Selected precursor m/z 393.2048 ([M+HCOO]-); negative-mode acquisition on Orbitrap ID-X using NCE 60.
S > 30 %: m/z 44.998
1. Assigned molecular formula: C20H24N6
2. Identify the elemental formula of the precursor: C21H25N6O2-
3. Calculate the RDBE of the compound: 12
4. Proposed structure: c1(C(C)(C)C)ccc(N2CC3CN(c4ccc(C#N)nc4)CC3C2)nn1
